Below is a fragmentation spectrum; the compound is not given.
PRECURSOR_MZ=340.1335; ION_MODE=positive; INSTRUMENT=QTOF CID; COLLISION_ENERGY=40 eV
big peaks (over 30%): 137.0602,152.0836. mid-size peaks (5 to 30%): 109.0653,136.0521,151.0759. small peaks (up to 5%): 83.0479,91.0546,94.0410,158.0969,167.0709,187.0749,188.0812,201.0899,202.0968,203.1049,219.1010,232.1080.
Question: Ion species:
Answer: [M+H]+
Question: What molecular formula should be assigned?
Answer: C15H21N3O4S
Question: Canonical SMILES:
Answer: COc1cc(C)c(S(=O)(=O)Nc2ccnn2C(C)C)cc1OC
